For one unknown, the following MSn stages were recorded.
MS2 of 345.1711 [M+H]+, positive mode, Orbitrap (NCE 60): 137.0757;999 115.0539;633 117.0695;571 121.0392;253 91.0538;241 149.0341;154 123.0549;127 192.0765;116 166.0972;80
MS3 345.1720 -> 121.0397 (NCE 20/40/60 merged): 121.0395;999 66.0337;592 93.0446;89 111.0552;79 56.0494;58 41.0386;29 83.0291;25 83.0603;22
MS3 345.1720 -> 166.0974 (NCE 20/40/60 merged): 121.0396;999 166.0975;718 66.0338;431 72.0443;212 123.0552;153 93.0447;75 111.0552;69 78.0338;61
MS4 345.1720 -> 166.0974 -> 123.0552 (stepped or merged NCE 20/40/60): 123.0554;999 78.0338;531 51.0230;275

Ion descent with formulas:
C18H22FN4O2+ -(C12H17FN2O)-> C6H5N2O+
C18H22FN4O2+ -(C10H10FNO)-> C8H12N3O+ -(C2H5N)-> C6H7N2O+
FORMULA: C18H21FN4O2
SMILES: Cc1cc(F)ccc1C(C)NC(=O)Nc1ccc(C(=O)N(C)C)cn1
